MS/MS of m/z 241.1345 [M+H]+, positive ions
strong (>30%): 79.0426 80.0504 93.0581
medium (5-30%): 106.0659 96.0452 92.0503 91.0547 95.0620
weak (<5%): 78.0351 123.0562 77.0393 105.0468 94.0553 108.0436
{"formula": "C15H16N2O", "precursor_ion": "C15H17N2O+", "smiles": "O=C(NCCCc1ccccc1)c1ccncc1", "instrument": "Bruker timsTOF Pro 2", "collision_energy": "60 eV", "ccs": "158.0"}
